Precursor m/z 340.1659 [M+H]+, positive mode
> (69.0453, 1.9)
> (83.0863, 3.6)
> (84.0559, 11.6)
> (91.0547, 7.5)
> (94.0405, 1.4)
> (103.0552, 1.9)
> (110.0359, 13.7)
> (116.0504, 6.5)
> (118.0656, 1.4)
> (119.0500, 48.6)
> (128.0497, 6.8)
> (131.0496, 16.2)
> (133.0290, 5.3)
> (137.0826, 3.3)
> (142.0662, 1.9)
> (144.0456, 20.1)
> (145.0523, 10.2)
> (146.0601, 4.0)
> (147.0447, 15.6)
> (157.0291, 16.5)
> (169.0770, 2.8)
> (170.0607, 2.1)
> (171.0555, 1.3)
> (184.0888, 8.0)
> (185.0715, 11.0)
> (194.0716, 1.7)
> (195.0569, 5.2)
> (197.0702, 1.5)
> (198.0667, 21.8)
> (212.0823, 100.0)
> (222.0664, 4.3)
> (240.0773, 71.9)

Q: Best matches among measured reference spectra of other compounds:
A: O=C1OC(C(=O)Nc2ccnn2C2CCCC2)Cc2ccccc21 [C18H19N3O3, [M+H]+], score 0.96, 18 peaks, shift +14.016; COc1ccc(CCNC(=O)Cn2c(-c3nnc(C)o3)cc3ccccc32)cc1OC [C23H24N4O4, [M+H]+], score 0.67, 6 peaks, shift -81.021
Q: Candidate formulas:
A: C19H21N3O3 (+1.0 ppm), C14H21F4N3O2 (+4.8 ppm), C12H18FN9O2 (+5.5 ppm), C12H26N3O6P (+8.0 ppm), C16H31Cl2NS (+9.4 ppm); 45 CHNOPSFCl formulas within 10 ppm
Q: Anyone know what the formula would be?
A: C19H21N3O3
Q: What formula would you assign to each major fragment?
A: 240.0773 C13H10N3O2+; 212.0823 C12H10N3O+; 198.0667 C11H8N3O+; 144.0456 C9H6NO+; 119.0500 C8H7O+
Q: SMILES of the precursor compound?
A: O=C1OC(C(=O)Nc2ccnn2C2CCCCC2)Cc2ccccc21
Q: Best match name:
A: N-(1-cyclohexyl-1H-pyrazol-5-yl)-1-oxo-3,4-dihydro-1H-2-benzopyran-3-carboxamide
Q: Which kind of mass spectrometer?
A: Bruker timsTOF Pro 2
Q: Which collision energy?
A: 40 eV
Q: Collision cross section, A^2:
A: 179.6
